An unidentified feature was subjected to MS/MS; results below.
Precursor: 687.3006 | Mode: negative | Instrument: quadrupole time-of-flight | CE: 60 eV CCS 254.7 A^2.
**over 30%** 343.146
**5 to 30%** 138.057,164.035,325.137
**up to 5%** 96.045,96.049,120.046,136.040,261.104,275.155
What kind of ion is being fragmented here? [2M-H]-. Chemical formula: C19H21FN2O3. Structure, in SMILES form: Cc1cc(O)cc(=O)n1CC(=O)NCC1(Cc2ccc(F)cc2)CC1.
